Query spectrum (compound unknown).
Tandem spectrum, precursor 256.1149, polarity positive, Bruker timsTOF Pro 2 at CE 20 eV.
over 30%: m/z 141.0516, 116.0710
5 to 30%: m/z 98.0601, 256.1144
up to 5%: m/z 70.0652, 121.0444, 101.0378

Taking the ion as [M+H]+, the neutral mass is 256.1149 - 1.0073 = 255.1076 Da.
15 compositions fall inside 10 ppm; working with C13H15F2NO2 (+2.1 ppm; RDBE 6).
Proposed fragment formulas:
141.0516 C8H7F2+, loss of C5H9NO2
116.0710 C5H10NO2+, loss of C8H6F2
98.0601 C5H8NO+, loss of C8H8F2O
Candidate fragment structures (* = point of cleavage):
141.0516 *C(C)c1ccc(F)c(F)c1
116.0710 *N1CCC(C(=O)O)C1
98.0601 *C(=O)C1CCN(*)C1
What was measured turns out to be CC(c1ccc(F)c(F)c1)N1CCC(C(=O)O)C1, i.e. C13H15F2NO2.
